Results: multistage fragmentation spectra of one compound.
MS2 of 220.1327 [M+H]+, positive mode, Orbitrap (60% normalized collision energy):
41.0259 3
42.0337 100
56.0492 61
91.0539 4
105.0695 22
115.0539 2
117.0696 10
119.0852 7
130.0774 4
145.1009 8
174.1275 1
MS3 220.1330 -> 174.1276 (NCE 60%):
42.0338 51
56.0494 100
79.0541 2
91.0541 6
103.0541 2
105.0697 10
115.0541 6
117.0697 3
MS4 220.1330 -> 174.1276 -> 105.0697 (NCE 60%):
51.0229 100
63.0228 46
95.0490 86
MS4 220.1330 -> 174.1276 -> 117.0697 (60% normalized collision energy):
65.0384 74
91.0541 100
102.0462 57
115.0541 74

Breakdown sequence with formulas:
C13H18NO2+ -(CH2O2)-> C12H16N+ -(C4H7N)-> C8H9+
C13H18NO2+ -(CH2O2)-> C12H16N+ -(C3H7N)-> C9H9+
formula	C13H17NO2
smiles	Cc1ccc(C2(C(=O)O)CCNCC2)cc1
